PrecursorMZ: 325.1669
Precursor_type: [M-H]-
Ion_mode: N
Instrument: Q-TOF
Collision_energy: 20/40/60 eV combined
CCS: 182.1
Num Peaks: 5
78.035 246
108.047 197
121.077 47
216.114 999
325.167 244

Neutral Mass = 326.1743
Formula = C18H22N4O2
Rdbe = 10
Smiles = O=C(c1[nH]nc2c1CCCC2)N1CCC(OCc2ccncc2)C1
